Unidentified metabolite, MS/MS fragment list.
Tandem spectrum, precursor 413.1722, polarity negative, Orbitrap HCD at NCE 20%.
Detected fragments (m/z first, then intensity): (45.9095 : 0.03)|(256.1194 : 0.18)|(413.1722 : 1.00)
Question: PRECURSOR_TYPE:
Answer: [M-H]-
Question: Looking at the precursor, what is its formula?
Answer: C23H21N6O2-
Question: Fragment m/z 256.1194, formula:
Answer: C13H14N5O-
Question: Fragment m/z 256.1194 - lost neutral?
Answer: C10H7NO
Question: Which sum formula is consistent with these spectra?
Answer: C23H22N6O2
Question: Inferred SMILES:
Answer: c12ccccc1c(CC(=O)N1CCN(C(=O)c3cc(-c4ccncc4)n[nH]3)CC1)c[nH]2
Question: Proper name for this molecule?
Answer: 2-(1H-INDOL-3-YL)-1-{4-[5-(PYRIDIN-4-YL)-1H-PYRAZOLE-3-CARBONYL]PIPERAZIN-1-YL}ETHAN-1-ONE
